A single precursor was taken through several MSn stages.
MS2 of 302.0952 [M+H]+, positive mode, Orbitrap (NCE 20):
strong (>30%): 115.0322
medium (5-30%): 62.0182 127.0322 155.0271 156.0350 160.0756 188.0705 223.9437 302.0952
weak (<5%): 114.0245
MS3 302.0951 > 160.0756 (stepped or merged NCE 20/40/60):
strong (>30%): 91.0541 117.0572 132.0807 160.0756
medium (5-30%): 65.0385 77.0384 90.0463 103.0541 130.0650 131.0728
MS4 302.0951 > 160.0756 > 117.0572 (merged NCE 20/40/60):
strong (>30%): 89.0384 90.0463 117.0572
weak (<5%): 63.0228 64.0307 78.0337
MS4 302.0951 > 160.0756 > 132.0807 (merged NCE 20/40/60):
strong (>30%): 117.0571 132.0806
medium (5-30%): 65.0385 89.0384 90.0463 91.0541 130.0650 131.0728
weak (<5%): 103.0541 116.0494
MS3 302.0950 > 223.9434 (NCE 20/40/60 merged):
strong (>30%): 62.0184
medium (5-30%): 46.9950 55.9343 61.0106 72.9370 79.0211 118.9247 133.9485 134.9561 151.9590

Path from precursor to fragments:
C15H16N3O2S+ -(C5H6N2OS)-> C10H10NO+ -(C2H3O)-> C8H7N+
C15H16N3O2S+ -(C5H6N2OS)-> C10H10NO+ -(CO)-> C9H10N+
FORMULA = C15H15N3O2S
SMILES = Cc1cnc(NC(=O)COc2cccc3c2ccn3C)s1
NAME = 2-[(1-methyl-1H-indol-4-yl)oxy]-N-(5-methyl-1,3-thiazol-2-yl)acetamide
